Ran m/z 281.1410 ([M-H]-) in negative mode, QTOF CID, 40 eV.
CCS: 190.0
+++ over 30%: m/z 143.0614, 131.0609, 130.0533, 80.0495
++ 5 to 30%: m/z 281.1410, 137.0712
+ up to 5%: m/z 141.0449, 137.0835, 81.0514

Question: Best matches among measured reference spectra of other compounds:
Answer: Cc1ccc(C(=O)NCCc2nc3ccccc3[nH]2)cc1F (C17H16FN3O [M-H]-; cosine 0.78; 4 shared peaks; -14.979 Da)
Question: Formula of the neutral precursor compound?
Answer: C16H18N4O
Question: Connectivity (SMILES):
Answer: CN(CCc1nc2ccccc2[nH]1)C(=O)c1cccn1C
Question: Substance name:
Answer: N-[2-(1H-1,3-benzodiazol-2-yl)ethyl]-N,1-dimethyl-1H-pyrrole-2-carboxamide
